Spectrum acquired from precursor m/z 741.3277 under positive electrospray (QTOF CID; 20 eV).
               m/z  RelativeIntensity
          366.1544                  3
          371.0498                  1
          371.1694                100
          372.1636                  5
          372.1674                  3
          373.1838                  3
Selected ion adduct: [2M+H]+
Elemental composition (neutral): C17H21F3N4O2
Report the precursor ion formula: C34H43F6N8O4+
Main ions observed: 371.1694 C17H22F3N4O2+
